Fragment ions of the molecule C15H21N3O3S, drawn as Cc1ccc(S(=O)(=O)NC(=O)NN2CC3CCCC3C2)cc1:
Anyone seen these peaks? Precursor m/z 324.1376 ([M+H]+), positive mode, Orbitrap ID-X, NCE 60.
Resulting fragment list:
dominant (>30%):
91.0538 [C7H7+] 109.0644 110.0961 [C7H12N+] 111.1039 [C7H13N+] 127.1227 [C7H15N2+]
intermediate (5-30%):
43.0415 [C2H5N+] 65.0382 [C5H5+] 81.0695 [C6H9+] 119.0601 [C7H7N2+] 125.1070 [C7H13N2+] 153.1020 [C8H13N2O+]
minor (<5%):
42.0336 [C2H4N+] 44.0493 [C2H6N+] 45.0445 [CH5N2+] 67.0539 [C5H7+] 71.0236 [C2H3N2O+] 79.0539 [C6H7+] 93.0695 [C7H9+] 95.0852 [C7H11+] 151.0864 [C8H11N2O+]
